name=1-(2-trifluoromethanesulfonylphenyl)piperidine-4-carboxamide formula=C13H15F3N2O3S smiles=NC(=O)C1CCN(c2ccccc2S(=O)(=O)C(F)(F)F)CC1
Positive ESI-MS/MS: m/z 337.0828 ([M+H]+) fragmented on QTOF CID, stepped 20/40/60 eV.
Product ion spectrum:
s (above 30% of base peak): 186.092; 320.057 [C13H13F3NO3S+]; 337.084 [C13H16F3N2O3S+]. m (5-30%): 104.050; 105.058; 106.065 [C7H8N+]; 120.081 [C8H10N+]; 130.066; 144.081; 156.082; 158.097; 159.105 [C11H13N+]; 168.081 [C12H10N+]; 238.015 [C8H7F3NO2S+]; 292.062 [C12H13F3NO2S+]; 322.055.
CCS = 161.8
